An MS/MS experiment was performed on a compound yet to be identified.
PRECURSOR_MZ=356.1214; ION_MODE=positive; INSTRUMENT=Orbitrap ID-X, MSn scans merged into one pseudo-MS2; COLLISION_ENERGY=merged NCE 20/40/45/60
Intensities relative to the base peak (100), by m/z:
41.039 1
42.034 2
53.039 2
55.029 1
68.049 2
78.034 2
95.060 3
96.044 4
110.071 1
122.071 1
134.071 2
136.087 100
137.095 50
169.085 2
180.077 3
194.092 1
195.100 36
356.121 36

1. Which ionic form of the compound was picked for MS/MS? [M+H]+
2. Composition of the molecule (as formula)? C16H16F3N3O3
3. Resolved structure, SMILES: C1C(C(=O)OC)CCc2nnc(COc3cccc(C(F)(F)F)c3)n21
